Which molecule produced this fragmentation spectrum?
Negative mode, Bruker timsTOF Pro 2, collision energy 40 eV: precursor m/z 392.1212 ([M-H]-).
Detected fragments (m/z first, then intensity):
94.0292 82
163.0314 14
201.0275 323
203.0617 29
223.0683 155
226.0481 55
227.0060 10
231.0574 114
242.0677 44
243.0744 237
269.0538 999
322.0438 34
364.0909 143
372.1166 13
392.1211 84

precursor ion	C19H17F3N3O3-
fragments	269.0538 C12H8F3N2O2-; 243.0744 C14H9F2N2-; 223.0683 C11H9F2N2O-
formula	C19H18F3N3O3
smiles	CCOc1ncccc1C(=O)Nc1ccc(NC(=O)C2CC2)cc1C(F)(F)F
